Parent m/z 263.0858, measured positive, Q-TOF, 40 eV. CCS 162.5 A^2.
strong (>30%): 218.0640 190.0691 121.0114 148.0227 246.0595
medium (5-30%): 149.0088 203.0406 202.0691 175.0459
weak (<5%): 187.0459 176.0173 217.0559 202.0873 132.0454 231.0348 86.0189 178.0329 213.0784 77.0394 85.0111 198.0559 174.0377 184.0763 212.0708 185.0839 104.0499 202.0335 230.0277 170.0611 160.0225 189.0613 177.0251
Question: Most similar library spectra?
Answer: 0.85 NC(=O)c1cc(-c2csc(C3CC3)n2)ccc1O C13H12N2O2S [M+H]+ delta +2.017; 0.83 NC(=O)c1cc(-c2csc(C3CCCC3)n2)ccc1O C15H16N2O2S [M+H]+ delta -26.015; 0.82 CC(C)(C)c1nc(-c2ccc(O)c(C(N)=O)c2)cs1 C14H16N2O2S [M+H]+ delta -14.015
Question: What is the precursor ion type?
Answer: [M+H]+
Question: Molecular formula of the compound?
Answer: C13H14N2O2S
Question: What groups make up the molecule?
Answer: amide; phenol; benzene ring; thiazole
Question: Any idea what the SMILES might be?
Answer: CC(C)c1nc(-c2ccc(O)c(C(N)=O)c2)cs1
Question: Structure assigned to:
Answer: 2-hydroxy-5-[2-(propan-2-yl)-1,3-thiazol-4-yl]benzamide
